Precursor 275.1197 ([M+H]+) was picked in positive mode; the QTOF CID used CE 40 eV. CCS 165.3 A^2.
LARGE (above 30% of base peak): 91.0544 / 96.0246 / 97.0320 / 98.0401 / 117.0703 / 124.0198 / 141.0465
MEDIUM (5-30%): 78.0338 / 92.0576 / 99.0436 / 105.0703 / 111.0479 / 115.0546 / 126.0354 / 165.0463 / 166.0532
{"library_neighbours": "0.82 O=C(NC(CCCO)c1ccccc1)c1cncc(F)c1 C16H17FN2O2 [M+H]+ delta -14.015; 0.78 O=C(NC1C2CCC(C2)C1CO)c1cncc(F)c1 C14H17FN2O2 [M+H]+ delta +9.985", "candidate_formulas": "C10H18F4N2S (-0.9 ppm), C9H21Cl2FN4 (-1.1 ppm), C12H16F2N2O3 (-1.7 ppm), C15H15FN2O2 (+2.4 ppm), C10H16ClFN6 (+5.6 ppm); 25 CHNOPSFCl formulas within 10 ppm", "formula": "C15H15FN2O2", "diagnostic_ions": "91.0544 = benzyl/tropylium", "smiles": "O=C(NC(CO)Cc1ccccc1)c1cncc(F)c1"}
